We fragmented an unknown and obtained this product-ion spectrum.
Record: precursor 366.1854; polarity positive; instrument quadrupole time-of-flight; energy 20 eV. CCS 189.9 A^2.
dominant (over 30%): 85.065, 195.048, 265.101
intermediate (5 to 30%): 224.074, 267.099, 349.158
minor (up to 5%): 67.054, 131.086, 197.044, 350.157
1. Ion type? [M+NH4]+
2. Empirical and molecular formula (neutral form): C18H24N2O3S
3. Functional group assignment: nitrile, sulfonamide, benzene ring
4. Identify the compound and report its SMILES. C(C#N)CN(C1CCOCC1)S(=O)(=O)c1ccc2c(c1)CCCC2
5. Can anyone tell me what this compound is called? N-(2-cyanoethyl)-N-(oxan-4-yl)-5,6,7,8-tetrahydronaphthalene-2-sulfonamide
